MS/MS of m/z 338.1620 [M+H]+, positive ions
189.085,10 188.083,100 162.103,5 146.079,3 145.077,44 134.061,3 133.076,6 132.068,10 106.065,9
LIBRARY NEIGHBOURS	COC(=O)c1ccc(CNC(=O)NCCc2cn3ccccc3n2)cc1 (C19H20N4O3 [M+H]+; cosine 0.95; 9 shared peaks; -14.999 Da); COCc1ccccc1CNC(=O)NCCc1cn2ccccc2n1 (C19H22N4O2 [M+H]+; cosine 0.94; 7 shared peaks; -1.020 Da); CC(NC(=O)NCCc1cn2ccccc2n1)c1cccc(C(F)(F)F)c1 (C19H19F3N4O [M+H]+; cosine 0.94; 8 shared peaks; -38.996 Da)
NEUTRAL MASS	337.1539
CANDIDATE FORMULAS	C11H24F4N3O2P (+1.5 ppm), C9H21FN9O2P (+2.2 ppm), C18H19N5O2 (+2.5 ppm), C10H24ClN9S (-4.9 ppm), C16H29Cl2NO2 (-8.3 ppm); 37 CHNOPSFCl formulas within 10 ppm
FORMULA	C18H19N5O2
SMILES	c1c(CCNC(=O)NC(C(N)=O)c2ccccc2)nc2ccccn12
INSTRUMENT	Bruker timsTOF Pro 2
COLLISION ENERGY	40 eV
CCS	178.1
